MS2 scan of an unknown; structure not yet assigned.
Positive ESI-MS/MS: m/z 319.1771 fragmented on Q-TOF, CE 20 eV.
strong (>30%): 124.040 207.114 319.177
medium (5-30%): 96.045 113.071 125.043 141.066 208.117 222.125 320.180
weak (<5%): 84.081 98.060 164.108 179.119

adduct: [M+H]+
formula: C16H22N4O3
smiles: CCn1cc(OC2CCCC2NC(=O)c2oc(C)nc2C)cn1
name: N-[(1S,2R)-2-[(1-ethyl-1H-pyrazol-4-yl)oxy]cyclopentyl]-2,4-dimethyl-1,3-oxazole-5-carboxamide
